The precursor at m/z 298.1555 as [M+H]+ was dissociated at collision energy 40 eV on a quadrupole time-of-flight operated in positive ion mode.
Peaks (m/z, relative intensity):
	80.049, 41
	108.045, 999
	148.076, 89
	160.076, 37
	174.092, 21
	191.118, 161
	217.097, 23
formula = C17H19N3O2
smiles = Cc1c[nH]cc1C(=O)N1CC2CC(C1)c1cccc(=O)n1C2
name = (1R,9S)-11-(4-methyl-1H-pyrrole-3-carbonyl)-7,11-diazatricyclo[7.3.1.0,2,7]trideca-2,4-dien-6-one
